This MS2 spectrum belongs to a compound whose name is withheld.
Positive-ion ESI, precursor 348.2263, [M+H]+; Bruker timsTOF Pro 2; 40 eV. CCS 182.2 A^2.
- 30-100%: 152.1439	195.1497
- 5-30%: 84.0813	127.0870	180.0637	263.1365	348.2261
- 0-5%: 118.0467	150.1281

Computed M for [M+H]+: 348.2263 - 1.0073 = 347.2190
Accurate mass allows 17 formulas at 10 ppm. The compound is C17H28F3N3O (+1.7 ppm, 4 rings plus double bonds).
Interpreting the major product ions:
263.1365 C12H18F3N2O+, loss of C5H11N
195.1497 C11H19N2O+, loss of C6H10F3N
180.0637 C7H9F3NO+, loss of C10H20N2
152.1439 C10H18N+, loss of C7H11F3N2O
127.0870 C6H11N2O+, loss of C11H18F3N
84.0813 C5H10N+, loss of C12H19F3N2O; tetrahydropyridinium (piperidine type)
Each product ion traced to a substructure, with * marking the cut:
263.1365 *CCC(CC*)NC(=O)N1CCC(C(F)(F)F)CC1
195.1497 *C(=O)NC1CCN(C2CCCC2)CC1
180.0637 *C(=O)N1CCC(C(F)(F)F)CC1
152.1439 *C1CCN(C2CCCC2)CC1
The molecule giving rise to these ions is O=C(NC1CCN(C2CCCC2)CC1)N1CCC(C(F)(F)F)CC1 (C17H28F3N3O).
